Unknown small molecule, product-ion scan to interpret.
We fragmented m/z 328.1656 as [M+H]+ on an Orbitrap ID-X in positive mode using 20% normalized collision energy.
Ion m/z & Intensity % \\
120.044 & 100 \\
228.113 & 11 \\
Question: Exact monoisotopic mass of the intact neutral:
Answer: 327.1583
Question: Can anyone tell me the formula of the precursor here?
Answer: C18H22N3O3+
Question: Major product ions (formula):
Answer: 228.113 C13H14N3O+, 120.044 C7H6NO+
Question: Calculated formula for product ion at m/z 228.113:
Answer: C13H14N3O+
Question: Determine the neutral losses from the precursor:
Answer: C5H8O2 (a Boc group, as isobutene + CO2) to 228.113
Question: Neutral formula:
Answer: C18H21N3O3
Question: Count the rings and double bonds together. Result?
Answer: 10
Question: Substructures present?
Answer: amide; aniline nitrogen; carbamate; benzene ring
Question: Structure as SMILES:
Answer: O=C(Nc1ccccc1NC(=O)OC(C)(C)C)c1ccc(N)cc1
